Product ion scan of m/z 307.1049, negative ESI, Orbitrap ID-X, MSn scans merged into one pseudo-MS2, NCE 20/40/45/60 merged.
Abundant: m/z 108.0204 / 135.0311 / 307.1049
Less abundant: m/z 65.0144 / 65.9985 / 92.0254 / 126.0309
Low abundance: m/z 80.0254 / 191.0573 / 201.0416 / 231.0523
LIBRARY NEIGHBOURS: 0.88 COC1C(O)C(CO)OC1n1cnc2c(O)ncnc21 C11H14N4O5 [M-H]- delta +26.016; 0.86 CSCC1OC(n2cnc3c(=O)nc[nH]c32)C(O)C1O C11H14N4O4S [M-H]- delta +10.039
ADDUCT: [M-H]-
CANDIDATE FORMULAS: C13H16N4O5 (+0.3 ppm), C13H22ClFN2OS (-1.2 ppm), C6H19ClF2N8S (+3.8 ppm); 23 CHNOPSFCl formulas within 5 ppm
FORMULA: C13H16N4O5
FRAGMENTS: 231.0523 C10H7N4O3-; 201.0416 C9H5N4O2-; 135.0311 C5H3N4O-
CLASS: Nucleosides, nucleotides, and analogues > Purine nucleosides
NAME: 2',3'-O-Isopropylideneinosine
SMILES: CC1(C)OC2C(CO)OC(n3cnc4c(=O)nc[nH]c43)C2O1
